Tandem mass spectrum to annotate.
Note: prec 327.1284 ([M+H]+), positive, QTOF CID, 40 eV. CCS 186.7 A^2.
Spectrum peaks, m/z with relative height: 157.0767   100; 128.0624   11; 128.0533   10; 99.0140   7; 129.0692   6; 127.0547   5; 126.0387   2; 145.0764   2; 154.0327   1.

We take [M+H]+, so the intact neutral weighs 327.1284 - 1.0073 = 326.1211 Da.
At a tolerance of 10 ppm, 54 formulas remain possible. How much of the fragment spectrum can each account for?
C17H18N4OS +3.0 ppm, 100%
C14H22N4OS2 -7.3 ppm, 100%
C10H15FN10S +7.8 ppm, 100%
Tie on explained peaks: C17H18N4OS vs C14H22N4OS2. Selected C17H18N4OS at +3.0 ppm, RDBE 11.
Going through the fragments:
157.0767 C10H9N2+, loss of C7H10N2OS
128.0533 C6H10NS+, loss of C11H9N3O
99.0140 C4H5NS+, loss of C13H14N3O
Interpreted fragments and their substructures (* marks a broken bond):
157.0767 *Cc1ccc(-c2ccn[nH]2)cc1
128.0533 *c1cnc(CCC)s1
99.0140 *Cc1ncc(*)s1
The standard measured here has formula C17H18N4OS and structure CCCc1ncc(C(=O)NCc2ccc(-c3ccn[nH]3)cc2)s1.
